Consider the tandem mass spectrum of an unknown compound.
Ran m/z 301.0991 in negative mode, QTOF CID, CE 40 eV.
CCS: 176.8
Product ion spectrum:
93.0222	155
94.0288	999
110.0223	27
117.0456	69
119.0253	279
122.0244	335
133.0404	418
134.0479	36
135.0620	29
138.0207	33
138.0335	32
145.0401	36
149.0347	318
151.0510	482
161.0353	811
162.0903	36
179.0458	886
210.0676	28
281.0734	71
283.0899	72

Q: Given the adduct [M-H]-, what is the neutral mass? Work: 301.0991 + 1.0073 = 302.1064 Da.
A 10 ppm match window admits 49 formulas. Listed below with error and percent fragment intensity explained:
C16H15FN2O3 -1.0 ppm, 97%
C9H15FN8OS -3.2 ppm, 100%
C9H12F2N8O2 +4.1 ppm, 99%
Fragment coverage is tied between C16H15FN2O3 and C9H15FN8OS; the assignment is C16H15FN2O3 (-1.0 ppm, RDBE 10).
Annotated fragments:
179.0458 C8H7N2O3-, loss of C8H7F
161.0353 C8H5N2O2-, loss of C8H9FO
151.0510 C7H7N2O2-, loss of C9H7FO
149.0347 C7H5N2O2-, loss of C9H9FO
133.0404 C7H5N2O-, loss of C9H9FO2
122.0244 C6H4NO2-, loss of C10H10FNO
94.0288 C5H4NO-, loss of C11H10FNO2
Structural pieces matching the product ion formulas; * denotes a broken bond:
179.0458 *C(O)CN(*)C(=O)c1ncccc1O
151.0510 *CN(*)C(=O)c1ncccc1O
149.0347 *CN(*)C(=O)c1ncccc1O
122.0244 *C(=O)c1ncccc1O
Structure: O=C(c1ncccc1O)N1CC(O)CC1c1ccc(F)cc1 (C16H15FN2O3).
